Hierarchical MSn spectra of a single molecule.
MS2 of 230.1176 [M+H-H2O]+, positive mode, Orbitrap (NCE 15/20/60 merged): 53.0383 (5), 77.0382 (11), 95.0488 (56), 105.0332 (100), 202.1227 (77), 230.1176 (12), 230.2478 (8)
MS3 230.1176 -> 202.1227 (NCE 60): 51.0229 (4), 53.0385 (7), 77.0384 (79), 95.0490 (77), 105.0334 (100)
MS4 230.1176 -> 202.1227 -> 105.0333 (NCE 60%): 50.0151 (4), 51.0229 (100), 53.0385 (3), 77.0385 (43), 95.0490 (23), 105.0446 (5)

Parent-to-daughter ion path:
C14H16NO2+ -(CO)-> C13H16NO+ -(C6H11N)-> C7H5O+
{"formula": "C14H17NO3", "smiles": "CC1(C(=O)O)CCCN(C(=O)c2ccccc2)C1"}
